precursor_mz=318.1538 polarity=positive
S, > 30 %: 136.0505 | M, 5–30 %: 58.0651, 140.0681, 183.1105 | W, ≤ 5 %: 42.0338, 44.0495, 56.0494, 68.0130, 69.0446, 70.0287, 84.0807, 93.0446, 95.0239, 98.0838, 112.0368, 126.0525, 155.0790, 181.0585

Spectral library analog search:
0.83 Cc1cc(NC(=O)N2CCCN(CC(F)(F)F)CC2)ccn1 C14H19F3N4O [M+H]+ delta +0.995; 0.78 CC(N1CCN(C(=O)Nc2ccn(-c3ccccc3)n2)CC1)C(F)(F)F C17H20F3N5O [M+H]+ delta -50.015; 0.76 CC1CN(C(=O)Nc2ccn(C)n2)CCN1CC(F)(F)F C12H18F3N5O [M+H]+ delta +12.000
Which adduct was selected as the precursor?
[M+H]+
Neutral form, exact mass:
317.1463
Predicted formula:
C13H18F3N5O
functional_groups:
tertiary amine; urea; pyrimidine; trifluoromethyl
Candidate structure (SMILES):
Cc1nccc(NC(=O)N2CCCN(CC(F)(F)F)CC2)n1
Which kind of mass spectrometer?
Orbitrap ID-X
Energy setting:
NCE 60
